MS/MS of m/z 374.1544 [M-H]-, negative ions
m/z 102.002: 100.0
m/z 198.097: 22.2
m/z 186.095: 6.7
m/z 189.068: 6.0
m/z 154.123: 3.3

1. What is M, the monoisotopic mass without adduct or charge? 375.1617
2. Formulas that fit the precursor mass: C19H25N3O3S (0.0 ppm), C22H21F4N (+1.8 ppm), C15H28ClF2NO5 (-1.9 ppm), C24H22FNO2 (-4.7 ppm), C15H27ClN5O2P (+6.9 ppm); 82 CHNOPSFCl formulas within 10 ppm
3. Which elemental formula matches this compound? C19H25N3O3S
4. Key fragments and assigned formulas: 198.097 C10H16NOS-, 189.068 C10H9N2O2-, 186.095 C9H16NOS-, 154.123 C9H16NO-, 102.002 C3H4NOS-
5. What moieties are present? amide, methoxy, thioether, benzene ring
6. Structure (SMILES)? C1CCC(NC(=O)CSCc2nc(-c3cccc(OC)c3)no2)C(C)C1
7. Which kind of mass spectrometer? Bruker timsTOF Pro 2
8. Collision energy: 40 eV
9. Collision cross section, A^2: 185.9
